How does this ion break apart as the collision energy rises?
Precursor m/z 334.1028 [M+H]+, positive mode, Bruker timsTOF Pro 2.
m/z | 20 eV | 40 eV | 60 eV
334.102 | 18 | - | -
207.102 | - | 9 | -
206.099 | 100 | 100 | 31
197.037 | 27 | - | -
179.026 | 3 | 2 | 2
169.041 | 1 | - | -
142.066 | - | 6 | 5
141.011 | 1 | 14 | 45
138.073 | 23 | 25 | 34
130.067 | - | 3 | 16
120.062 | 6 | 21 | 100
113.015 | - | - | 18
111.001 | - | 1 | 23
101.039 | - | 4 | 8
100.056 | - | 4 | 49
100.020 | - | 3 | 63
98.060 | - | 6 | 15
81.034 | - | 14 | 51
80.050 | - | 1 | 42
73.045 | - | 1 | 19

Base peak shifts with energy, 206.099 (C9H14F2NO2+) first, then 120.062 (C5H8F2N+) at the top of the ramp.
{"fragments": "206.099 C9H14F2NO2+; 197.037 C10H10ClO2+; 141.011 C7H6ClO+; 138.073 C5H10F2NO+; 130.067 C6H9FNO+; 120.062 C5H8F2N+; 113.015 C6H6Cl+; 100.056 C5H7FN+", "formula": "C15H18ClF2NO3", "smiles": "O=C(CCCOc1ccc(Cl)cc1)N1CC(F)(F)CC1CO"}
